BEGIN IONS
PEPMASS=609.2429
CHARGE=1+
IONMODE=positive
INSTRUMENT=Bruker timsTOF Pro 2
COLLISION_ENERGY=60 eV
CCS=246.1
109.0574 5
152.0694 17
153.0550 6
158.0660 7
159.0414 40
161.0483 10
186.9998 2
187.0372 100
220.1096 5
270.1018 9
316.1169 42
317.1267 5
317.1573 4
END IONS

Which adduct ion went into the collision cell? [2M+Na]+
Which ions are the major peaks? 187.0372 C9H8NaO3+; 159.0414 C8H8NaO2+; 152.0694 C8H10NO2+
So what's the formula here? C15H19NO5
List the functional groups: carboxylic acid, amide, methoxy, benzene ring
Resolved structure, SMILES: COc1ccc(C(NC(=O)C2CCCOC2)C(=O)O)cc1
